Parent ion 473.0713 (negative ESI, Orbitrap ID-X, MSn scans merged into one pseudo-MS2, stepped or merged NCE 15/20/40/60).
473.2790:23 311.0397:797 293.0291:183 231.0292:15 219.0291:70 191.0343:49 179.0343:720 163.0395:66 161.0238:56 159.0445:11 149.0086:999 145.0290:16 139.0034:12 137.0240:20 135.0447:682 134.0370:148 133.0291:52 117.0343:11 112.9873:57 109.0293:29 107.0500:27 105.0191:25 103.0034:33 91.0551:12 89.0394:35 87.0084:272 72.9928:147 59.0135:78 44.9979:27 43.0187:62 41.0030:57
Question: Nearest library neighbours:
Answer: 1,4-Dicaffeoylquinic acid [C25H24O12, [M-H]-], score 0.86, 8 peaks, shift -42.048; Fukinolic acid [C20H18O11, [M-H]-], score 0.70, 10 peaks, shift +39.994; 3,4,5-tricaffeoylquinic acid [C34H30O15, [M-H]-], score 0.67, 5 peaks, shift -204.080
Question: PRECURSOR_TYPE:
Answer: [M-H]-
Question: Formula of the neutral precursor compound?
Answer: C22H18O12
Question: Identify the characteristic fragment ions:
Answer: 179.0343 = caffeate, 163.0395 = coumarate, 59.0135 = acetate or sugar cross-ring ion
Question: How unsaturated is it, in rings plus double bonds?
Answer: 14
Question: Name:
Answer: Chicoric acid
Question: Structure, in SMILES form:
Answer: O=C(C=Cc1ccc(O)c(O)c1)OC(C(=O)O)C(OC(=O)C=Cc1ccc(O)c(O)c1)C(=O)O
